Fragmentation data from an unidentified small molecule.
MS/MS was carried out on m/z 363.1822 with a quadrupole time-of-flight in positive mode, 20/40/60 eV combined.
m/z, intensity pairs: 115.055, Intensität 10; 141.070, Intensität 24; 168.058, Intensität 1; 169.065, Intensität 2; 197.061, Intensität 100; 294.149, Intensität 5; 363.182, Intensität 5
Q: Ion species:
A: [M+H]+
Q: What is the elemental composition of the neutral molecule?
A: C21H22N4O2
Q: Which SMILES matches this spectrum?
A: O=C(c1ccc(Oc2ccccc2)cc1)N1CCCC(Cn2ccnn2)C1
